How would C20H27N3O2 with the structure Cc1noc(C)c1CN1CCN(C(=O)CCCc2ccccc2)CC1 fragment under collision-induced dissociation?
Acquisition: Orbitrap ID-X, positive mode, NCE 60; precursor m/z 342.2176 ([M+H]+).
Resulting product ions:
  (68.0491,1.00) [C4H6N+]
  (87.0912,0.35) [C4H11N2+]
  (110.0596,0.25) [C6H8NO+]
  (43.0177,0.06) [C2H3O+]
  (147.0801,0.05) [C10H11O+]
  (91.0538,0.04) [C7H7+]
  (129.0695,0.03) [C10H9+]
